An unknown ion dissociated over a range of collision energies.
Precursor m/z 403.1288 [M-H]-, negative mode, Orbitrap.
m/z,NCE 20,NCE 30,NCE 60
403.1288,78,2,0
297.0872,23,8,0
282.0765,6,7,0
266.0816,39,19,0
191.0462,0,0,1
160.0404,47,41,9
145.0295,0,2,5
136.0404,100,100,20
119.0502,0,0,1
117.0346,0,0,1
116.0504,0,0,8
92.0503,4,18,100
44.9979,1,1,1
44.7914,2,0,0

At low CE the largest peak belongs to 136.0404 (C7H6NO2-); by high CE, 92.0503 (C6H6N-) is largest.
Predicted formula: C23H20N2O5. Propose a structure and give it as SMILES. c1ccccc1C(=O)NC(Cc1ccc(O)cc1)C(=O)Nc1ccc(C(=O)O)cc1. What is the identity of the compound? bentiromide.
